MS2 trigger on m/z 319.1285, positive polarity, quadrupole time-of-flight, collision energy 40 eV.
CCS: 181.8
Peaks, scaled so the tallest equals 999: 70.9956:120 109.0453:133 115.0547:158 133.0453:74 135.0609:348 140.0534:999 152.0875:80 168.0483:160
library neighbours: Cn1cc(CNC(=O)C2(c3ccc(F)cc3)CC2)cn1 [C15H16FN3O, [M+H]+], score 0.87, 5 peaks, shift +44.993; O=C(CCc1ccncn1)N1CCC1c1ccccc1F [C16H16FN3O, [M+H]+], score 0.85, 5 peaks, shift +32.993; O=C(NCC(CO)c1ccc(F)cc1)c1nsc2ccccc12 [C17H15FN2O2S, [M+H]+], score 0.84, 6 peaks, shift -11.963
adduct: [M+H]+
neutral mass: 318.1202
formula: C17H19FN2OS
precursor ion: C17H20FN2OS+
fragments: 168.0483 C8H10NOS+; 140.0534 C7H10NS+; 135.0609 C9H8F+; 115.0547 C9H7+; 109.0453 C7H6F+
diagnostic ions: 109.0453 = fluorobenzyl
smiles: c1(C2CC2NC(=O)Cc2csc(C(C)C)n2)ccc(F)cc1
